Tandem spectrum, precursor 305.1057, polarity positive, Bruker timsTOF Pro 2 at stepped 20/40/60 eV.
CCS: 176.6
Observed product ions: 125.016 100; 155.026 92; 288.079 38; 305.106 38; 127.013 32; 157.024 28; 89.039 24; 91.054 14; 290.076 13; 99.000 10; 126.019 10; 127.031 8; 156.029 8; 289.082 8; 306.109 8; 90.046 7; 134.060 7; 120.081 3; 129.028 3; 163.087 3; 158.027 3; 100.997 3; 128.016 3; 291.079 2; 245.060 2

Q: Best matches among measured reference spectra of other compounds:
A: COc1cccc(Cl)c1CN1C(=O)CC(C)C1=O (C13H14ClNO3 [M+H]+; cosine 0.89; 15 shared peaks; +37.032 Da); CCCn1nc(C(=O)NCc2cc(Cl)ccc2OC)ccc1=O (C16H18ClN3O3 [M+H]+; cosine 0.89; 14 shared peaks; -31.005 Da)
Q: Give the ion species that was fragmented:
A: [M+H]+
Q: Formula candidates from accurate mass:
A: C16H17ClN2O2 (+1.9 ppm), C9H14ClFN8O (+6.9 ppm), C9H20O11 (-7.0 ppm), C13H17FO7 (+8.5 ppm); 54 CHNOPSFCl formulas within 10 ppm
Q: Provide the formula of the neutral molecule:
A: C16H17ClN2O2
Q: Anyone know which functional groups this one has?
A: amide; methoxy; aniline nitrogen; benzene ring; aryl chloride
Q: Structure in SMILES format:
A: COc1ccc(Cl)cc1CNc1ccc(C(N)=O)c(C)c1
Q: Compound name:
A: 4-{[(5-chloro-2-methoxyphenyl)methyl]amino}-2-methylbenzamide
